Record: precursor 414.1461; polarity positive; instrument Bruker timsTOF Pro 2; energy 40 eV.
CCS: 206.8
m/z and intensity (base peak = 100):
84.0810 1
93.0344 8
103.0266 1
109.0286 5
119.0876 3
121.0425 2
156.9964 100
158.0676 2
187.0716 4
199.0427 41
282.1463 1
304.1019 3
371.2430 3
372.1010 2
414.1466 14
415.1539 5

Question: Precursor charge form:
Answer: [M+Na]+
Question: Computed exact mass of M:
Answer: 391.1566
Question: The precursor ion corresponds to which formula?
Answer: C19H25N3NaO4S+
Question: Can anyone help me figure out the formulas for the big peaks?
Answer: 199.0427 C9H11O3S+; 156.9964 C6H5O3S+; 93.0344 C6H5O+
Question: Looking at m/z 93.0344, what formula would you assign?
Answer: C6H5O+
Question: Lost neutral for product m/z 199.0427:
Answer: C10H14N3NaO
Question: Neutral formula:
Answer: C19H25N3O4S
Question: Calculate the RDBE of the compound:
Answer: 9
Question: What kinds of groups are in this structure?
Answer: sulfonamide; benzene ring
Question: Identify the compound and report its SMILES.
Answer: n1oc(C2CC2)nc1C1(NS(=O)(=O)c2ccc(OC(C)C)cc2)CCCC1
